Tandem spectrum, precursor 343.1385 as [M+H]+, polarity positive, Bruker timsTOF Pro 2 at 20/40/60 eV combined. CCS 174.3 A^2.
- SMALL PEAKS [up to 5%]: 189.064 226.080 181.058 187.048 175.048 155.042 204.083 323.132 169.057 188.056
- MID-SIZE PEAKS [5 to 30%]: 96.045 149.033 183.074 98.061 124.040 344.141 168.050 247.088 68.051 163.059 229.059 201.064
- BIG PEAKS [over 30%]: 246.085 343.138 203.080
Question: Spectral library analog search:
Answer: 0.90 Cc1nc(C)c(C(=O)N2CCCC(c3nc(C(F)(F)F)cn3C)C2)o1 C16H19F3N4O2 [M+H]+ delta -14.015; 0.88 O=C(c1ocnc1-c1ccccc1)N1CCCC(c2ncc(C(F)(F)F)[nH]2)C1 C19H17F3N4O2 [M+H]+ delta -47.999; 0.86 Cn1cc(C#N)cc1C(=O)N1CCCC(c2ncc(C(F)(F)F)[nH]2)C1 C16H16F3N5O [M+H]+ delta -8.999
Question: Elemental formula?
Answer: C15H17F3N4O2
Question: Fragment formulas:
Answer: 246.085 C10H11F3N3O+, 203.080 C9H10F3N2+, 96.045 C5H6NO+
Question: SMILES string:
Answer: Cc1nc(C)c(C(=O)N2CCCC(c3ncc(C(F)(F)F)[nH]3)C2)o1
Question: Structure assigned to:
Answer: 1-(2,4-dimethyl-1,3-oxazole-5-carbonyl)-3-[5-(trifluoromethyl)-1H-imidazol-2-yl]piperidine
